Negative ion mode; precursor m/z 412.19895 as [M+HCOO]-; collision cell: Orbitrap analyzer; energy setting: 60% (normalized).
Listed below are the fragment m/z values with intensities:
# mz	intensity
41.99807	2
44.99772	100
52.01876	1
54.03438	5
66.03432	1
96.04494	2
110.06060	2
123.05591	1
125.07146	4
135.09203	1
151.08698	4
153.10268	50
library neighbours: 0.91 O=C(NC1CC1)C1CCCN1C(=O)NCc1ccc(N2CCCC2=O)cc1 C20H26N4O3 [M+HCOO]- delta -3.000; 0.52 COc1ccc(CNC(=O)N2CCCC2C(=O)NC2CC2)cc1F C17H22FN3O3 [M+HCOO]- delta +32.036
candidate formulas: C20H25N5O2 (-0.2 ppm), C12H27ClFN9O (-1.0 ppm), C17H26FN5O3 (-3.3 ppm); 17 CHNOPSFCl formulas within 5 ppm
formula: C20H25N5O2
fragments: 153.10268 C8H13N2O-, 151.08698 C8H11N2O-, 125.07146 C6H9N2O-, 54.03438 C3H4N-
groups: amide, urea, benzene ring, pyrrolidine, pyrazole
smiles: O=C(NC1CC1)C1CCCN1C(=O)NCc1cnn(Cc2ccccc2)c1
